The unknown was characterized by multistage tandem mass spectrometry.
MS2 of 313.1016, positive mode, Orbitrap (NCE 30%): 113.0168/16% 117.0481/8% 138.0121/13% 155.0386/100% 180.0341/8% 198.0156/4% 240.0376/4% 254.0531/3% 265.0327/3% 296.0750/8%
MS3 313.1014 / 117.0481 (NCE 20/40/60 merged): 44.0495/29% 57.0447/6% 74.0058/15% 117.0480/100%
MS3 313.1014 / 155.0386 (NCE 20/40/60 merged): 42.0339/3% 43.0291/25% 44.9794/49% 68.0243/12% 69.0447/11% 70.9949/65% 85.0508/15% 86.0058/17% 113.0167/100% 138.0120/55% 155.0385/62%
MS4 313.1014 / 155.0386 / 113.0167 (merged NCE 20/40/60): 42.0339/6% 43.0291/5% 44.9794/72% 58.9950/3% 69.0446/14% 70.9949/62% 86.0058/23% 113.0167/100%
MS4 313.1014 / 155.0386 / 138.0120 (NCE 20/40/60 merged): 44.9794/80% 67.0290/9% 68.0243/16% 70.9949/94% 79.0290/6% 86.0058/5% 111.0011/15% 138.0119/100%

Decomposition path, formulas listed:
C10H17N8S2+, minus C6H8N6S gives C4H9N2S+
C10H17N8S2+, minus C5H10N4S gives C5H7N4S+, minus CH2N2 gives C4H5N2S+
C10H17N8S2+, minus C5H10N4S gives C5H7N4S+, minus H3N gives C5H4N3S+
1. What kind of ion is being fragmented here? [M+H]+
2. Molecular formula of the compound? C10H16N8S2
3. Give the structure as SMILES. CN=C(NC#N)NCCSCc1csc(N=C(N)N)n1
4. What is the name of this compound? Tiotidine
